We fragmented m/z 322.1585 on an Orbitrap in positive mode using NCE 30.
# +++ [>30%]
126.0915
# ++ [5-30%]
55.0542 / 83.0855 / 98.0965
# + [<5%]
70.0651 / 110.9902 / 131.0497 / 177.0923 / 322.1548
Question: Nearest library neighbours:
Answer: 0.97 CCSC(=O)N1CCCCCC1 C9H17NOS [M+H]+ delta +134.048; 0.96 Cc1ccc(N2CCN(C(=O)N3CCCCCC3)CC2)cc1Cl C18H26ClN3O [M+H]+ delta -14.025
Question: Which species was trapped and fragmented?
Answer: [M+H]+
Question: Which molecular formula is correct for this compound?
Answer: C16H23N3O2S
Question: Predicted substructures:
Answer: amide, urea, piperazine, thiophene
Question: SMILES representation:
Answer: N1(C(=O)N2CCCCCC2)CCN(C(=O)c2cccs2)CC1
